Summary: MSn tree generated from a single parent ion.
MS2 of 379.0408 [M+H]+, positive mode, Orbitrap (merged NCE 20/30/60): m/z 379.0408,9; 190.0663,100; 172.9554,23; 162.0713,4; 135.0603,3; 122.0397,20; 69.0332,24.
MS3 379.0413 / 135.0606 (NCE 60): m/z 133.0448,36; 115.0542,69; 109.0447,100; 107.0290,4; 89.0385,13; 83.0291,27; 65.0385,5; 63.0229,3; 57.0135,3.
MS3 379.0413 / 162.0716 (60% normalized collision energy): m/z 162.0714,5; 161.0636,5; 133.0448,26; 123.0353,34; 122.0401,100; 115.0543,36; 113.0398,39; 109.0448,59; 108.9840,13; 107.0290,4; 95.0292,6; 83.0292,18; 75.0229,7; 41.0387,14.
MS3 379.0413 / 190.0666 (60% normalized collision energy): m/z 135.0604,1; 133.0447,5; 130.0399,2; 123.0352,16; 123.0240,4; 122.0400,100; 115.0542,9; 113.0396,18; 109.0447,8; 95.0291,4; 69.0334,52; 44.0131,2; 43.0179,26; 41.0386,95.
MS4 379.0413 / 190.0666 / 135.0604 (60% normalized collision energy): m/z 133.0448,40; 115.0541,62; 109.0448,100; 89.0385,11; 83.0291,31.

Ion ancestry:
C18H14Cl2FN2O2+, minus C8H5Cl2NO2 gives C10H9FN+
C18H14Cl2FN2O2+, minus C7H5Cl2NO gives C11H9FNO+, minus C2HNO gives C9H8F+
{"formula": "C18H13Cl2FN2O2", "smiles": "O=C(NCCc1coc(-c2ccc(F)cc2)n1)c1cccc(Cl)c1Cl"}
